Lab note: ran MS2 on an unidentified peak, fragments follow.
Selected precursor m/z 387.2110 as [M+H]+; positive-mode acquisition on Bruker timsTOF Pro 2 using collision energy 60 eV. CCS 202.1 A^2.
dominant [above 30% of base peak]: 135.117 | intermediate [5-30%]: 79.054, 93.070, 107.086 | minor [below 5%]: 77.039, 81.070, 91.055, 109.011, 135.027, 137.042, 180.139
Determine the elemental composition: C22H30N2O2S. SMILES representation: O=C(CCNC(=O)C12CC3CC(CC(C3)C1)C2)NCCSc1ccccc1.
